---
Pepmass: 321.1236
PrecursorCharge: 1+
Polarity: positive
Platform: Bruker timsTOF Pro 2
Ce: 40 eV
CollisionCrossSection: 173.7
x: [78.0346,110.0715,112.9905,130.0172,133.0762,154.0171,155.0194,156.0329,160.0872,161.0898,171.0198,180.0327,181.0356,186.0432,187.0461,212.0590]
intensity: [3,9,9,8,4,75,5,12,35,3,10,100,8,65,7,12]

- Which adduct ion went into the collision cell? [M+H]+
- Monoisotopic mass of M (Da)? 320.1152
- Give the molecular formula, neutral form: C14H17ClN6O
- Note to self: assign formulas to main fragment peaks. 186.0432 C7H9ClN3O+; 180.0327 C8H7ClN3+; 160.0872 C9H10N3+; 156.0329 C6H7ClN3+; 154.0171 C6H5ClN3+
- Which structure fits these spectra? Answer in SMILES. COC1CC(c2nc(C3CC3)n[nH]2)N(c2ncc(Cl)cn2)C1
